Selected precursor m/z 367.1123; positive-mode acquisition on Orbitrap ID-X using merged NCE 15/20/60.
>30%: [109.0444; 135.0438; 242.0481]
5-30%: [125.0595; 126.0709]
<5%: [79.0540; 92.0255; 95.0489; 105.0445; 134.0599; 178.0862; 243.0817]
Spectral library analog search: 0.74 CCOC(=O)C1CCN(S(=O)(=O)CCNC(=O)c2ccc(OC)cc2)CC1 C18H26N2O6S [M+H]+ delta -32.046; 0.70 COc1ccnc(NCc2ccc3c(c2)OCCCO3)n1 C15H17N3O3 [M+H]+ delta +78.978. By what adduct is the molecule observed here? [M+H]+. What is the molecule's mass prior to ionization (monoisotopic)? 366.1050. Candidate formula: C17H19FN2O4S. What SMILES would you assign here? COc1cccc(C(=O)NCCS(=O)(=O)NCc2ccc(F)cc2)c1.
